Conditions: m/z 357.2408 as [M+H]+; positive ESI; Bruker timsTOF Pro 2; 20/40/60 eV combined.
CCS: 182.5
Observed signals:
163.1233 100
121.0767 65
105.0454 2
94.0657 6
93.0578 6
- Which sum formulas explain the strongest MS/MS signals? 163.1233 C10H15N2+; 121.0767 C7H9N2+; 94.0657 C6H8N+
- Assigned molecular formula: C19H28N6O
- how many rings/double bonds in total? 9
- Functional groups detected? amide; secondary amine; aniline nitrogen; pyridine; pyrazole
- Please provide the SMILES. C(N)(=O)c1cnn2c1CC(CNCc1ccc(N(C)C(C)C)nc1)CC2
